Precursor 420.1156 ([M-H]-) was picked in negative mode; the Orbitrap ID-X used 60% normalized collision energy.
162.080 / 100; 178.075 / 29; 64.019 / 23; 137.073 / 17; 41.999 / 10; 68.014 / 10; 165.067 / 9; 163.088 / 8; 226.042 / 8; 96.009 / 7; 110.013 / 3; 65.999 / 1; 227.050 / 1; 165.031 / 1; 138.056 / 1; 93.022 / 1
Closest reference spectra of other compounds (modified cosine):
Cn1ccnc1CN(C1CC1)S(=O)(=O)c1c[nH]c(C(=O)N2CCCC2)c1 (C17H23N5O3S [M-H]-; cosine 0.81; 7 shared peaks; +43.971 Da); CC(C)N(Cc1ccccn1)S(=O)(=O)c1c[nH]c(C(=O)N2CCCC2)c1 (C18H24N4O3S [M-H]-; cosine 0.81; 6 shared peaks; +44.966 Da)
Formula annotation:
C20H24ClN3O3S
Proposed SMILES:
O=C(c1cc(S(=O)(=O)N2CCCC2Cc2ccccc2Cl)c[nH]1)N1CCCC1
